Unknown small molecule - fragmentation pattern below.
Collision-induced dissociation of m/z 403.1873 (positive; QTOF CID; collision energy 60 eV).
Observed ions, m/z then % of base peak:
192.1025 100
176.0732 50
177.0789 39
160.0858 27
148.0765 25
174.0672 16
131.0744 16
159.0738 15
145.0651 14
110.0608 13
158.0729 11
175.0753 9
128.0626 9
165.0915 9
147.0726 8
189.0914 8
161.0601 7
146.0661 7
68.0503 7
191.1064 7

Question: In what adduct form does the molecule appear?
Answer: [M+H]+
Question: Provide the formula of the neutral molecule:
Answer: C21H26N2O6
Question: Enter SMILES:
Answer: COc1cc2c(cc1OC)C(CC(=O)O)N(C(=O)CCc1c(C)noc1C)CC2
